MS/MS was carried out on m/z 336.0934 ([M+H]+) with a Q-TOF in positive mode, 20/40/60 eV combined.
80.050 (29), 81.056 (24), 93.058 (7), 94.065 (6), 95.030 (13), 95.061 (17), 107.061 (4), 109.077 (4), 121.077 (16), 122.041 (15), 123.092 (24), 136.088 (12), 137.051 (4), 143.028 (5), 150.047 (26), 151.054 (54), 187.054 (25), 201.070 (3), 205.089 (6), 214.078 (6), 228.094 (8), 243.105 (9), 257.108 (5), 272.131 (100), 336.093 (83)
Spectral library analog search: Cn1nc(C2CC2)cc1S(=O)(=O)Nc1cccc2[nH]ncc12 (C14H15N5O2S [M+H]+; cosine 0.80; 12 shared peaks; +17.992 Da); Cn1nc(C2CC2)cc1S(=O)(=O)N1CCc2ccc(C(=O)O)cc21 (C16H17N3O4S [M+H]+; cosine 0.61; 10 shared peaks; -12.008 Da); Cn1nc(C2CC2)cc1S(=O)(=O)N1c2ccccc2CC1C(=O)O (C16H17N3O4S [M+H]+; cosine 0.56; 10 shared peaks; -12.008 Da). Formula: C14H14FN5O2S. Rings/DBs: 10. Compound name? 3-cyclopropyl-N-(4-fluoro-1H-indazol-3-yl)-1-methyl-1H-pyrazole-5-sulfonamide. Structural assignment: n1[nH]c2cccc(F)c2c1NS(=O)(=O)c1cc(C2CC2)nn1C.
